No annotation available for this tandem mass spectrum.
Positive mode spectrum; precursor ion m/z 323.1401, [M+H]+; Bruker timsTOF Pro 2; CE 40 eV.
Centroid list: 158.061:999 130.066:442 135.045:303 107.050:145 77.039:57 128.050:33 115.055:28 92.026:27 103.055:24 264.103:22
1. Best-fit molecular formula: C19H18N2O3
2. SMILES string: c1c(OC)cccc1C(=O)N(C)Cc1cc2ccccc2[nH]c1=O
